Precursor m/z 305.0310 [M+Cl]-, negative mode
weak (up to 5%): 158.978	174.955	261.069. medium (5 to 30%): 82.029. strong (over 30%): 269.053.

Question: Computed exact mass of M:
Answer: 270.0616
Question: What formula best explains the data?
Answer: C12H9F3N2O2
Question: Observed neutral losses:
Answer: ClH (hydrogen chloride) to 269.053
Question: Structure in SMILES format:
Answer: Cc1oncc1C(=O)Nc1ccc(C(F)(F)F)cc1
Question: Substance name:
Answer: leflunomide
Question: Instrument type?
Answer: Orbitrap ID-X
Question: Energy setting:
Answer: 15% (normalized)
